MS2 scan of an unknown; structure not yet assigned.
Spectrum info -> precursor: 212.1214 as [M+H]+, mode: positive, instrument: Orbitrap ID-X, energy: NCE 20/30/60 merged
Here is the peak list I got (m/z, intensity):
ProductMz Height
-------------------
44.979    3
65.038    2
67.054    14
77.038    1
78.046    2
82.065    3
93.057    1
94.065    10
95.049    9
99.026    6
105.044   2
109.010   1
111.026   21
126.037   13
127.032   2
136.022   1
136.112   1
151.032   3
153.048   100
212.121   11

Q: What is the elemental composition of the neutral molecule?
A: C10H17N3S
Q: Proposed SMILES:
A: CCCNC1CCc2nc(N)sc2C1
